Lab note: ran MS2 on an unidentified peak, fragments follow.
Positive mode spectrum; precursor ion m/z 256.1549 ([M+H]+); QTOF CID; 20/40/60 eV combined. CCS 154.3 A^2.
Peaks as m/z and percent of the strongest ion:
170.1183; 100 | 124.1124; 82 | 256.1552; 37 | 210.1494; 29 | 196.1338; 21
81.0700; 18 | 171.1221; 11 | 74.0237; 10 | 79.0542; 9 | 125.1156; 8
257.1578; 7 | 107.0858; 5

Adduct [M+H]+ -> M = 256.1549 - 1.0073 = 255.1476 Da
Neutral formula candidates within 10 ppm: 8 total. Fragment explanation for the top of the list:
C13H21NO4 +2.2 ppm, 92%
C14H17N5 -3.0 ppm, 38%
C7H22N5O3P +6.3 ppm, 12%
C11H18FN5O -7.5 ppm, 38%
C14H22FNS +7.5 ppm, 38%
Fragment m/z 170.1183 (C9H16NO2+) is derivable from C13H21NO4 only; C14H17N5 lacks the atoms for it.
Scoring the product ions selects C13H21NO4 (mass error +2.2 ppm, RDBE 4).
Fragment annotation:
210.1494 C12H20NO2+, loss of formic acid (or H2O + CO) (CH2O2)
196.1338 C11H18NO2+, loss of C2H4O2
170.1183 C9H16NO2+, loss of C4H6O2
124.1124 C8H14N+, loss of C5H8O4
107.0858 C8H11+, loss of C5H11NO4
81.0700 C6H9+, loss of C7H13NO4
79.0542 C6H7+, loss of C7H15NO4
74.0237 C2H4NO2+, loss of C11H18O2
Compound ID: 1-(2-methoxypropanoyl)-octahydro-1H-indole-2-carboxylic acid; molecular formula C13H21NO4; SMILES COC(C)C(=O)N1C(C(=O)O)CC2CCCCC21
